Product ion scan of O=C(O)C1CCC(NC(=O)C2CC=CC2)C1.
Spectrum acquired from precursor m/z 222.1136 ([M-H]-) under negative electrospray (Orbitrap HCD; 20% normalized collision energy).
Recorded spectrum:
128.0712:135 222.1130:999
